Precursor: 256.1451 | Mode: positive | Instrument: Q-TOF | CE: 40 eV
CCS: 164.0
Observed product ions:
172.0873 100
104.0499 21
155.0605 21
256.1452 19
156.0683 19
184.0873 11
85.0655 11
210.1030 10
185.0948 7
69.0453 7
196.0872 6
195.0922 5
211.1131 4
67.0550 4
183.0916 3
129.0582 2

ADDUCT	[M+H]+
FORMULA	C15H17N3O
SMILES	c1ccc(-c2nccc(NCC3CCCO3)n2)cc1
